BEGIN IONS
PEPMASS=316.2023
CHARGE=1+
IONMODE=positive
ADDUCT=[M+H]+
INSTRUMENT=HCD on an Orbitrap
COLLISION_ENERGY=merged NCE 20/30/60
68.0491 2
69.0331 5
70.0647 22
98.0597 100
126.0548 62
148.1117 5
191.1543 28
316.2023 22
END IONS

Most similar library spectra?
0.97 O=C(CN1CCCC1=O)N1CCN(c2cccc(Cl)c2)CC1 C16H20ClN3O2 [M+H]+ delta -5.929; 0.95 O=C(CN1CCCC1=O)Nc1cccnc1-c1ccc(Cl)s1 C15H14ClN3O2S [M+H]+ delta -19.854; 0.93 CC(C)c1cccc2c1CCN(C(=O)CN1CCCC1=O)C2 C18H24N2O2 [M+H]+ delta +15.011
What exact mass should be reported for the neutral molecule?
315.1947
Give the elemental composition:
C18H25N3O2
Top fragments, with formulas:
191.1543 C12H19N2+; 148.1117 C10H14N+; 126.0548 C6H8NO2+; 98.0597 C5H8NO+; 70.0647 C4H8N+; 69.0331 C4H5O+
What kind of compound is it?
Diazinanes / Piperazines
Anyone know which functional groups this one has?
amide, lactam, aniline nitrogen, benzene ring, piperazine
Q: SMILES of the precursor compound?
Cc1cccc(C)c1N1CCN(C(=O)CN2CCCC2=O)CC1
